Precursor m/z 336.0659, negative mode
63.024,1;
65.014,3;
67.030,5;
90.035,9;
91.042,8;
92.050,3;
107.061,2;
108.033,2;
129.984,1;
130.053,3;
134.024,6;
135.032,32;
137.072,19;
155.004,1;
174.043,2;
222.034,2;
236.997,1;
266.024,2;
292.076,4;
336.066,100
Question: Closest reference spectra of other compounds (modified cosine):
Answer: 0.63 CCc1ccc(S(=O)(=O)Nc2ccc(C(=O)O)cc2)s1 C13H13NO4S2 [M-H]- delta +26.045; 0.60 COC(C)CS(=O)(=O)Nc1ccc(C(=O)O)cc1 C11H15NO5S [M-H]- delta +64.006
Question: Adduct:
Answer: [M-H]-
Question: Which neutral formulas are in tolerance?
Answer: C14H15N3O5S (-0.2 ppm), C10H18ClF2NO7 (-2.4 ppm), C16H16ClNO5 (+4.4 ppm), C11H22ClF2NO2S2 (-5.0 ppm); 47 CHNOPSFCl formulas within 5 ppm
Question: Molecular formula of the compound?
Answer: C14H15N3O5S
Question: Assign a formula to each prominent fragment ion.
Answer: 137.072 C7H9N2O-, 135.032 C7H5NO2-, 134.024 C7H4NO2-, 91.042 C6H5N-, 90.035 C6H4N-
Question: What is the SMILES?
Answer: c1(C(=O)O)ccc(NS(=O)(=O)c2cnn(C3CCOC3)c2)cc1
Question: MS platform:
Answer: Orbitrap ID-X, MSn scans merged into one pseudo-MS2
Question: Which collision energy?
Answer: merged NCE 20/40/45/60
